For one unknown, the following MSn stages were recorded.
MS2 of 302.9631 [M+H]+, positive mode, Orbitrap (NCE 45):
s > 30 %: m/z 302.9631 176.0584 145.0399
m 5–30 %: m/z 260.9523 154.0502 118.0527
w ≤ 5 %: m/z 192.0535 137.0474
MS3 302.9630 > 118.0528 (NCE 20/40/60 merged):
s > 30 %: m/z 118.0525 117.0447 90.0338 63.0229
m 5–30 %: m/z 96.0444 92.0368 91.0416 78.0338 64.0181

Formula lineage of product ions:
C9H8IN2O2+ -(C2H2IO2)-> C7H6N2+
formula	C9H7IN2O2
smiles	COC(=O)c1ccc2ncc(I)n2c1
